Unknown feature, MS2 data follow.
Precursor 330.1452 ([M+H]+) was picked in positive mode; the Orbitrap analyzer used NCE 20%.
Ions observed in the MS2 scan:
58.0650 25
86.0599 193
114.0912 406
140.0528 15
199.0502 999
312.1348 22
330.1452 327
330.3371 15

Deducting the [M+H]+ adduct from the precursor gives 330.1452 - 1.0073 = 329.1379 Da.
There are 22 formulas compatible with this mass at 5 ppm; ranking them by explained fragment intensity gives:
C9H21ClFN7O3 +0.2 ppm, 99%
C17H19N3O4 +1.1 ppm, 99%
C9H23N5O6S +3.1 ppm, 99%
Coverage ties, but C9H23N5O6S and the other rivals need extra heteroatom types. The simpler C17H19N3O4 is right (+1.1 ppm; RDBE 10).
Interpretation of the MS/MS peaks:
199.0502 C11H7N2O2+, loss of C6H13NO2
114.0912 C6H12NO+, loss of C11H8N2O3
86.0599 C4H8NO+, loss of C13H12N2O3
Cleavage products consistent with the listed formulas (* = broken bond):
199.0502 *C(=O)c1cccc(Oc2cnccn2)c1
114.0912 *CCC1COCCN1*
86.0599 *C1COCCN1*
Solution: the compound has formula C17H19N3O4 and SMILES O=C(c1cccc(Oc2cnccn2)c1)N1CCOCC1CCO.
